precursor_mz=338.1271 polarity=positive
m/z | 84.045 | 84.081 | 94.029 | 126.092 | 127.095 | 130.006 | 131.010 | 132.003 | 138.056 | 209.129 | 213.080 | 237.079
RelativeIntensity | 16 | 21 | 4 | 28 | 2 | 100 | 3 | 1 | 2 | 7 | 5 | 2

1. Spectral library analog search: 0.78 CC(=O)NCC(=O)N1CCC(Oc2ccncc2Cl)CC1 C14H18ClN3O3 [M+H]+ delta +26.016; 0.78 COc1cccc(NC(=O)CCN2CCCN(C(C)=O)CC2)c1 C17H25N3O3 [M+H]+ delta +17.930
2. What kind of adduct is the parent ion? [M+H]+
3. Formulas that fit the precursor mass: C9H20ClN9OS (-0.5 ppm), C16H20ClN3O3 (+1.5 ppm), C15H20N3O4P (+2.0 ppm); 61 CHNOPSFCl formulas within 10 ppm
4. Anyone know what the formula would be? C16H20ClN3O3
5. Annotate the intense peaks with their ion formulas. 213.080 C10H14ClN2O+; 209.129 C11H17N2O2+; 130.006 C5H5ClNO+; 126.092 C7H12NO+; 94.029 C5H4NO+; 84.081 C5H10N+; 84.045 C4H6NO+
6. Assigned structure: O=C1CCC(CC(=O)N2CCC(Oc3cncc(Cl)c3)CC2)N1
7. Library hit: 5-(2-{4-[(5-chloropyridin-3-yl)oxy]piperidin-1-yl}-2-oxoethyl)pyrrolidin-2-one
8. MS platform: Bruker timsTOF Pro 2
9. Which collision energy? 40 eV
10. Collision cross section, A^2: 170.8
